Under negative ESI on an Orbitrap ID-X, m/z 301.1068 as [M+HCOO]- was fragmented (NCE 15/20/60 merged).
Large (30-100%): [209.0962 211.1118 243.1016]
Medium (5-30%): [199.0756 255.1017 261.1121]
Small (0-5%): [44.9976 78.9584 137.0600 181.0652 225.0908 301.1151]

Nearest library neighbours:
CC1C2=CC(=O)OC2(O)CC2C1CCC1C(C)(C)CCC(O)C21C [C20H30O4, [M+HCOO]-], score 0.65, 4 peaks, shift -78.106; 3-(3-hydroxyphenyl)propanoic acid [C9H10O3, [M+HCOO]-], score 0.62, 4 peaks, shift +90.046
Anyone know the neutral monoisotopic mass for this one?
256.1099
What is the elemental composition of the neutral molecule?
C16H16O3
Neutral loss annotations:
CH2O2 (formic acid from the adduct) to 255.1017
Top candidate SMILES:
CC(C(=O)O)c1cccc(C(O)c2ccccc2)c1
